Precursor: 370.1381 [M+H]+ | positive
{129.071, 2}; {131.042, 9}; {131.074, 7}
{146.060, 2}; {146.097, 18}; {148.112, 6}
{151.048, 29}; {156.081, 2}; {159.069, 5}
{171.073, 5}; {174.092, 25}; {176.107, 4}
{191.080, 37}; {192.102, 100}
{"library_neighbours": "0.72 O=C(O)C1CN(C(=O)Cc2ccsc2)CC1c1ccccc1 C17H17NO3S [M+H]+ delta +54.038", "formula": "C17H18F3N3O3", "rdbe": "9", "smiles": "Cc1cn(C(C)(C)C(=O)Nc2cccc(CC(=O)O)c2)nc1C(F)(F)F", "instrument": "Bruker timsTOF Pro 2", "collision_energy": "40 eV", "ccs": "188.4"}
